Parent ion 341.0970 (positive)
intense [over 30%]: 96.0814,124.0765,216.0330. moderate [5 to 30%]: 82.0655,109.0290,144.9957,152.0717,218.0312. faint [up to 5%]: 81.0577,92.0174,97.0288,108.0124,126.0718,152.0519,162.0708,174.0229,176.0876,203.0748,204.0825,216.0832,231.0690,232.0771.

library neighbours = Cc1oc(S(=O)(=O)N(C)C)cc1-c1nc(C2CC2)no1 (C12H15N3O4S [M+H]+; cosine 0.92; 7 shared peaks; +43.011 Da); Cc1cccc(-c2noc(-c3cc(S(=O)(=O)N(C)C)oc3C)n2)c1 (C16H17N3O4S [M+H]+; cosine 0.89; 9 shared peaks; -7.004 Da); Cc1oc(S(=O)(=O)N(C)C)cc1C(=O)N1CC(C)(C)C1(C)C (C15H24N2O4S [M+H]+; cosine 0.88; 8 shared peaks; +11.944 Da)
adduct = [M+H]+
neutral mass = 340.0893
candidate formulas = C9H16F4N2O7 (+1.1 ppm), C15H17FN2O4S (+1.2 ppm), C7H17Cl2F3N8 (-2.4 ppm), C16H10F2N6O (+3.8 ppm), C19H17O4P (+9.6 ppm); 94 CHNOPSFCl formulas within 10 ppm
formula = C15H17FN2O4S
smiles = Cc1cc(NC(=O)c2cc(S(=O)(=O)N(C)C)oc2C)ccc1F
name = 5-(dimethylsulfamoyl)-N-(4-fluoro-3-methylphenyl)-2-methylfuran-3-carboxamide
instrument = Bruker timsTOF Pro 2
collision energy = 40 eV
ccs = 185.4
